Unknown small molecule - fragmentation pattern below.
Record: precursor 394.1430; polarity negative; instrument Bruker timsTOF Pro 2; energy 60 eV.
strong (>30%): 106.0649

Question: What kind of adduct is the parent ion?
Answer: [M-H]-
Question: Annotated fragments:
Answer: 106.0649 C7H8N-
Question: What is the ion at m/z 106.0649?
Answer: C7H8N-
Question: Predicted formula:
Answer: C21H22ClN5O
Question: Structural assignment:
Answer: Cc1ccncc1CC(=O)Nc1ccc(Cl)c(-c2nnc3n2CCCCC3)c1
